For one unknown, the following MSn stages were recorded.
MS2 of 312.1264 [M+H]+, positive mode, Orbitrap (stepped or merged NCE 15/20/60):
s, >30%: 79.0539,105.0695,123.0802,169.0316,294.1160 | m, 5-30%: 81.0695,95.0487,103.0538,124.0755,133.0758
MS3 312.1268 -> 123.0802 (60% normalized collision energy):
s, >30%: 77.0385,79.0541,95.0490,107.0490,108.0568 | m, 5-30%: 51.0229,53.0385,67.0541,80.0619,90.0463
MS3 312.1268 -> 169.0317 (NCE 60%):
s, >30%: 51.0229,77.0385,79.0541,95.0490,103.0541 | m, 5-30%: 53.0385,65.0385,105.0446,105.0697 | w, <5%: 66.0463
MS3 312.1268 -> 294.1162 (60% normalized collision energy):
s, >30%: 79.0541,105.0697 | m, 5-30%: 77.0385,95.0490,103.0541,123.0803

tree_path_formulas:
C15H22NO4S+ -(C7H13NO2)-> C8H9O2S+
C15H22NO4S+ -(H2O)-> C15H20NO3S+
Empirical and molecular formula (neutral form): C15H21NO4S
SMILES: Cc1ccc(C)c(S(=O)(=O)N2CCCC2CCC(=O)O)c1
